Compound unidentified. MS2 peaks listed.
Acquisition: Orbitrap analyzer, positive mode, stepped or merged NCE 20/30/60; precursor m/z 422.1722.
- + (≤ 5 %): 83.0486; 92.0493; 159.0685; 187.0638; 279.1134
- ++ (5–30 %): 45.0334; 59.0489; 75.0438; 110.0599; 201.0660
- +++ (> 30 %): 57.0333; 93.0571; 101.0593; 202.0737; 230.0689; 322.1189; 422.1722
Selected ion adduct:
[M+H]+
Empirical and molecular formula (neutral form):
C23H23N3O5
Can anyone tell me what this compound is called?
GPR84 antagonist 8
Q: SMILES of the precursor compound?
O=c1nc(OCC2COCCO2)cc2n1CCc1cc(OCc3ccccn3)ccc1-2
